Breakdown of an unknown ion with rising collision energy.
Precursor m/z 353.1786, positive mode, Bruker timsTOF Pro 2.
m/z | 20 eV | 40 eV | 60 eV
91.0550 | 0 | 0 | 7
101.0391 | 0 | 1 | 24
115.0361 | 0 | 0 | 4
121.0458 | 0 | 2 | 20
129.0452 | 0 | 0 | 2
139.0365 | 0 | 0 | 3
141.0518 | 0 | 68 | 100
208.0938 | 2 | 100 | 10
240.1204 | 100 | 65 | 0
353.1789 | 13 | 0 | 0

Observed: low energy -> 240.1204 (C13H16F2NO+) base peak; high energy -> 141.0518 (C8H7F2+) base peak.
{"adduct": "[M+H]+", "fragments": "240.1204 C13H16F2NO+, 208.0938 C12H12F2N+, 141.0518 C8H7F2+, 101.0391 C8H5+", "formula": "C17H22F2N4O2", "smiles": "CCn1c(C2CC(OC)CN2CCc2ccc(F)c(F)c2)n[nH]c1=O"}
